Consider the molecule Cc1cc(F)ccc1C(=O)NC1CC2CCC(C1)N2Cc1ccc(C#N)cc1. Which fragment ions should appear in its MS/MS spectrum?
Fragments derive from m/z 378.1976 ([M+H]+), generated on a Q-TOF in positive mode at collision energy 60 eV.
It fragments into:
(77.0393, 10);(83.0297, 7);(89.0391, 19);(91.0547, 10);(93.0704, 4);(109.0452, 54);(111.0606, 5);(116.0499, 100);(137.0400, 67);(154.0663, 3);(225.1399, 3)
CCS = 200.9
